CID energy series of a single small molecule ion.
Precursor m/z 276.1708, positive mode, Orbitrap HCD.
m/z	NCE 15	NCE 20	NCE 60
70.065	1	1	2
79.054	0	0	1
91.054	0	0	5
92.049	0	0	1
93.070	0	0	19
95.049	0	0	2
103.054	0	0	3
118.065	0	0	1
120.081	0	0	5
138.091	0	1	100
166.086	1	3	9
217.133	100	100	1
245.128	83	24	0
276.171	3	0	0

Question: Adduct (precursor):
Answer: [M+H]+
Question: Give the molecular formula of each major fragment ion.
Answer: 245.128 C14H17N2O2+; 217.133 C13H17N2O+
Question: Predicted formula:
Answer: C15H21N3O2
Question: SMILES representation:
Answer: CNC(=O)C1CCCN1C(=O)c1ccc(C(C)C)cn1
